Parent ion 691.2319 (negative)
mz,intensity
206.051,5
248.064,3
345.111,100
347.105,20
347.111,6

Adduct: [2M-H]-
Formula: C17H19ClN4O2
Precursor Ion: C34H37Cl2N8O4-
Instrument: Bruker timsTOF Pro 2
Collision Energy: 40 eV
Ccs: 265.9
